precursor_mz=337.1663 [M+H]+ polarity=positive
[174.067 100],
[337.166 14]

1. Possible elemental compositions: C19H20N4O2 (+1.2 ppm), C11H24F4N4OS (-5.0 ppm), C13H22F2N4O4 (-5.6 ppm), C15H16N10 (+9.2 ppm); 45 CHNOPSFCl formulas within 10 ppm
2. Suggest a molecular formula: C19H20N4O2
3. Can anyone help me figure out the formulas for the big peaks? 174.067 C9H8N3O+
4. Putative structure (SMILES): Cn1ncc(C(=O)N2CCC(Oc3ccccc3)C2)c1-n1cccc1
5. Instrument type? Bruker timsTOF Pro 2
6. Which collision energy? 20 eV
7. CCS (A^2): 181.2
